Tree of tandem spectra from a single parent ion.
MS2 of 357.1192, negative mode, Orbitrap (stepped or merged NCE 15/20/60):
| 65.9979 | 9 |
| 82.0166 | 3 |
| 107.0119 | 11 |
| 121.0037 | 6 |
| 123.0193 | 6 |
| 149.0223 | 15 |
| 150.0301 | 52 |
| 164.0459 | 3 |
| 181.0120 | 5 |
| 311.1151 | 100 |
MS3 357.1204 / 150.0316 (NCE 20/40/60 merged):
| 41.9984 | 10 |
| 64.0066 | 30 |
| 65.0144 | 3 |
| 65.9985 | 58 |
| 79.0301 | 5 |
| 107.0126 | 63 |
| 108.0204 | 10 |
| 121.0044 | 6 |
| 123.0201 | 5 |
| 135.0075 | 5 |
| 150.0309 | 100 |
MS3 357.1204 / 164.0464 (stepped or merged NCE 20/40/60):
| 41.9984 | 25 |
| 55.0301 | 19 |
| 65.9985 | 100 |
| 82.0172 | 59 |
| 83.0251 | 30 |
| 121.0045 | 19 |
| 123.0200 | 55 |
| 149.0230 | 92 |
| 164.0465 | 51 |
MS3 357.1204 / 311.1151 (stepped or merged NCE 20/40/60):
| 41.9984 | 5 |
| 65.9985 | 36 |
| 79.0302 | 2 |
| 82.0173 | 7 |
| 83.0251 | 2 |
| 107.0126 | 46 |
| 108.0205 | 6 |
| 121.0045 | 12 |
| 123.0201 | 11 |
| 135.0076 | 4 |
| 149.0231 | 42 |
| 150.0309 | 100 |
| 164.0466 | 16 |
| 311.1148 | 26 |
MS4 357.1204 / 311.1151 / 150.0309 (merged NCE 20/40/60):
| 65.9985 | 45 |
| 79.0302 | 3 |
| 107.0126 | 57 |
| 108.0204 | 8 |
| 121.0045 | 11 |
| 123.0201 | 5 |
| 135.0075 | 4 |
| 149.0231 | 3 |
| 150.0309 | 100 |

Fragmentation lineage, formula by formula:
C17H17N4O5-, minus C11H13NO3 gives C6H4N3O2-
C17H17N4O5-, minus C10H11NO3 gives C7H6N3O2-
C17H17N4O5-, minus CH2O2 gives C16H15N4O3-, minus C10H11NO gives C6H4N3O2-
Adduct:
[M+HCOO]-
Q: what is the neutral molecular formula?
C16H16N4O3
What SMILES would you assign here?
CCc1ccc(NC(=O)Cn2cnc3onc(C)c3c2=O)cc1
Which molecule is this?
N-(4-ETHYLPHENYL)-2-{3-METHYL-4-OXO-4H,5H-[1,2]OXAZOLO[5,4-D]PYRIMIDIN-5-YL}ACETAMIDE
